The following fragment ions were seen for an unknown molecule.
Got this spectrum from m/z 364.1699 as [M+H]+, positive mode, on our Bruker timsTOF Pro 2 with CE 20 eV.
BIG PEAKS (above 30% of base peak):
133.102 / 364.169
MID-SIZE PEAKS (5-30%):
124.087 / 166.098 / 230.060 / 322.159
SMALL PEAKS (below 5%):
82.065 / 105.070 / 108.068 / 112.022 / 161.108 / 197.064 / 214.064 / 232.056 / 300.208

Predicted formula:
C18H25N3O3S
Candidate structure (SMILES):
Cc1nc(C2CCN(S(=O)(=O)c3c(C)c(C)cc(C)c3C)CC2)no1
